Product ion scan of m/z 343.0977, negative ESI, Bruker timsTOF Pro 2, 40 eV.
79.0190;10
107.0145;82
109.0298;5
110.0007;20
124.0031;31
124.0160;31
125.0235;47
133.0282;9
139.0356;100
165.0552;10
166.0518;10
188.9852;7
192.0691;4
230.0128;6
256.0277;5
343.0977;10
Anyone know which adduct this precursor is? [M-H]-
Which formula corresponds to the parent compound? C14H20N2O6S
Name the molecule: methyl 5-{[3-(morpholin-4-yl)cyclobutyl]sulfamoyl}furan-2-carboxylate
In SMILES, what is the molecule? COC(=O)c1ccc(S(=O)(=O)NC2CC(N3CCOCC3)C2)o1
